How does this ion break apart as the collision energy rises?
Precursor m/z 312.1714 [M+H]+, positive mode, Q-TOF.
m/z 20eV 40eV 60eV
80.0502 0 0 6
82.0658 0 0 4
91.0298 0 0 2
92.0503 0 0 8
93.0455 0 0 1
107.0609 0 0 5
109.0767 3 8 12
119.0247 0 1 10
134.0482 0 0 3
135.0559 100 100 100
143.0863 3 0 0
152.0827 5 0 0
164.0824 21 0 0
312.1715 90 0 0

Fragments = 164.0824 C8H10N3O+, 135.0559 C7H7N2O+, 119.0247 C6H3N2O+, 109.0767 C6H9N2+
Formula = C18H21N3O2
Smiles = Cc1ccc(NC(=O)NCC2CCOC2c2ccccc2)cn1
